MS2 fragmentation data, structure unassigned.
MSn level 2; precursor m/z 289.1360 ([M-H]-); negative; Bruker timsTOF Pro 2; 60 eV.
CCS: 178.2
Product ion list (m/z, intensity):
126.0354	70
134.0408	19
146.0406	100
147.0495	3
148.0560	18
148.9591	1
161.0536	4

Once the [M-H]- adduct is accounted for, M = 289.1360 + 1.0073 = 290.1433 Da.
Within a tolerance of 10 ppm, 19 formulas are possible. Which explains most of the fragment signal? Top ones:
C7H21F2N6O2P +0.4 ppm, 96%
C16H19FN2O2 +0.8 ppm, 99%
C19H18N2O +4.7 ppm, 33%
C14H24FO3P -4.9 ppm, 55%
C11H22N4O3S +6.9 ppm, 67%
Formula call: C16H19FN2O2 | +0.8 ppm | RDBE 8
Which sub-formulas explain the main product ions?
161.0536 C9H6FN2-, loss of C7H12O2
148.0560 C9H7FN-, loss of C7H11NO2
146.0406 C9H5FN-, loss of C7H13NO2
134.0408 C8H5FN-, loss of C8H13NO2
126.0354 C9H4N-, loss of C7H14FNO2
Fragmentation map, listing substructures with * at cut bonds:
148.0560 *Cc1c[nH]c2cc(F)ccc12
146.0406 *Cc1c[nH]c2cc(F)ccc12
134.0408 *c1c[nH]c2cc(F)ccc12
126.0354 *Cc1c[nH]c2cc(*)ccc12
Everything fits 2-(6-fluoro-1H-indol-3-yl)-N-[(oxan-2-yl)methyl]acetamide, C16H19FN2O2, SMILES O=C(Cc1c[nH]c2cc(F)ccc12)NCC1CCCCO1.
